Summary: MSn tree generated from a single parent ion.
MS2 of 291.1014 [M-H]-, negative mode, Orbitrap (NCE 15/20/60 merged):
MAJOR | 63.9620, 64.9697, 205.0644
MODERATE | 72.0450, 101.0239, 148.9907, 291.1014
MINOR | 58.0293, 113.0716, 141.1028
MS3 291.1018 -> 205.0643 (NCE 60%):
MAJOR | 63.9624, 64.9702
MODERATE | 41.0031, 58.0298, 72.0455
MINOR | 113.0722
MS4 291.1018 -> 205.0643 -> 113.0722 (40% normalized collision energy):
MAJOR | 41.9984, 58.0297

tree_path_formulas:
C11H19N2O5S- -(C4H6O2)-> C7H13N2O3S- -(C2H4O2S)-> C5H9N2O-
Neutral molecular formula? C11H20N2O5S
Structure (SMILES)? CC(=O)N1CCCN(S(=O)(=O)CCCC(=O)O)CC1
